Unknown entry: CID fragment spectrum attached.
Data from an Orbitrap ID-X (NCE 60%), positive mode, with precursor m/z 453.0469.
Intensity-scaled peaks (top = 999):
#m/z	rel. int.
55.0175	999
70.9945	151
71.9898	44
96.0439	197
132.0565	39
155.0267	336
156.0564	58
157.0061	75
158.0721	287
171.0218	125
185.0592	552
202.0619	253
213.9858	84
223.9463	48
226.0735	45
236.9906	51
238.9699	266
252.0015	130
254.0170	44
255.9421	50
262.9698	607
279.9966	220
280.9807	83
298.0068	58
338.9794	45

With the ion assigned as [M+H]+, the free molecule has mass 453.0469 - 1.0073 = 452.0396.
Allowing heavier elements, C19H21BrN2O4S fits at -2.0 ppm (RDBE 10).
MS2 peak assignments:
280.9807 C12H10BrO3+, loss of C7H12N2OS
279.9966 C12H11BrNO2+, loss of C7H11NO2S
255.9421 C9H7BrNOS+, loss of C10H15NO3
252.0015 C11H11BrNO+, loss of C8H11NO3S
238.9699 C10H8BrO2+, loss of C9H14N2O2S
236.9906 C11H10BrO+, loss of C8H12N2O3S
213.9858 C8H9BrNO+, loss of C11H13NO3S
70.9945 C3H3S+, loss of C16H19BrN2O4
55.0175 C3H3O+, loss of C16H19BrN2O3S
Pieces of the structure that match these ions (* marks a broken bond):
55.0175 *CCC(*)=O
The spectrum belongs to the C19H21BrN2O4S compound COc1ccc(Br)cc1C1C(C(=O)OC(C)C)=C(C)N=C2SCCC(=O)N21.
